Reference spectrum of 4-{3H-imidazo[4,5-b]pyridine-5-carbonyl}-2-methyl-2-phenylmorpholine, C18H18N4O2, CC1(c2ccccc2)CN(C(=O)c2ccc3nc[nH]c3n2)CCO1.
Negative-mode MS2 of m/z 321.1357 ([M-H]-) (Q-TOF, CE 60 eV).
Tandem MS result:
strong (>30%): 117.033 118.041
medium (5-30%): 116.025 131.049
weak (<5%): 89.015 91.031 143.036 218.072 232.088
